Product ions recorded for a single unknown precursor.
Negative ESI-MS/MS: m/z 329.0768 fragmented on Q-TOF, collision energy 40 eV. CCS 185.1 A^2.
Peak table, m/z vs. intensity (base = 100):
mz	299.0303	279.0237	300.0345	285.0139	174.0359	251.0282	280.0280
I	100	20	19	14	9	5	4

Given [M-H]-, one obtains M = 329.0768 + 1.0073 = 330.0841 Da.
Of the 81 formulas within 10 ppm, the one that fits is C17H15FN2O2S (+0.8 ppm, RDBE 11).
Proposed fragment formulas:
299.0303 C15H8FN2O2S-, loss of C2H6
285.0139 C14H6FN2O2S-, loss of C3H8
279.0237 C15H7N2O2S-, loss of C2H7F
251.0282 C14H7N2OS-, loss of C3H7FO
Substructures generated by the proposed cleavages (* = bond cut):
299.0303 *Oc1ccc(C=C(C)c2nc3sccc3c(=O)[nH]2)cc1F
285.0139 *Oc1ccc(C=C(*)c2nc3sccc3c(=O)[nH]2)cc1F
279.0237 *Oc1ccc(C=C(C)c2nc3sccc3c(=O)[nH]2)cc1*
Spectrum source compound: CCOc1ccc(C=C(C)c2nc3sccc3c(=O)[nH]2)cc1F, C17H15FN2O2S.
